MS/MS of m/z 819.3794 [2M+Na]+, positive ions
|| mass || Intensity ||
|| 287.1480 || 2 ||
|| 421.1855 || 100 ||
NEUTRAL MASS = 398.1954
FORMULA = C21H26N4O4
SMILES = Cc1cccc(C(=O)NCC2CCn3ncc(C(=O)N4CCOCC4)c3C2)c1O
INSTRUMENT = Bruker timsTOF Pro 2
COLLISION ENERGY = 40 eV
CCS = 275.2
